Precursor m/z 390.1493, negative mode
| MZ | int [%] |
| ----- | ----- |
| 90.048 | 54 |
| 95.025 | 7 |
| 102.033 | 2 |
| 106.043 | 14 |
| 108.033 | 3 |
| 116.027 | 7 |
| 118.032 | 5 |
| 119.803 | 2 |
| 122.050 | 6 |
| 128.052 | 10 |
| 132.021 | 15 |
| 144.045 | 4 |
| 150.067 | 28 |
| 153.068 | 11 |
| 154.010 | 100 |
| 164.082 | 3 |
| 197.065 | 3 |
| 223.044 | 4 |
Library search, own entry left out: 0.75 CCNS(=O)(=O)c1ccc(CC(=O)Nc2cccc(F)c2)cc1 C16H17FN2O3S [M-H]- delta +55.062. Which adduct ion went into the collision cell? [M-H]-. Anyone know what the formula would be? C19H25N3O4S. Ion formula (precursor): C19H24N3O4S-. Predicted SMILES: Cc1noc(C2CCCN(C(=O)Cc3ccc(S(=O)(=O)C(C)C)cc3)C2)n1. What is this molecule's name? 1-[3-(3-methyl-1,2,4-oxadiazol-5-yl)piperidin-1-yl]-2-[4-(propane-2-sulfonyl)phenyl]ethan-1-one. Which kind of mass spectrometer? Bruker timsTOF Pro 2. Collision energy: 60 eV. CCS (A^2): 205.1.
